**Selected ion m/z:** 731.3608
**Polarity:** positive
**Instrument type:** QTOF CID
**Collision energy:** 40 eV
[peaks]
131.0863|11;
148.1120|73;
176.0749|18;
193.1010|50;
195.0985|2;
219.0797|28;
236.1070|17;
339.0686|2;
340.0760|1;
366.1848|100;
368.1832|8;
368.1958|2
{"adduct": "[2M+H]+", "formula": "C18H27N3O3S", "precursor_ion": "C36H55N6O6S2+", "fragments": "366.1848 C18H28N3O3S+, 219.0797 C8H15N2O3S+, 176.0749 C7H14NO2S+, 148.1120 C10H14N+, 131.0863 C10H11+", "smiles": "CS(=O)(=O)N1CCC(CNC(=O)NCC2(c3ccccc3)CC2)CC1", "name": "1-[(1-methanesulfonylpiperidin-4-yl)methyl]-3-[(1-phenylcyclopropyl)methyl]urea"}
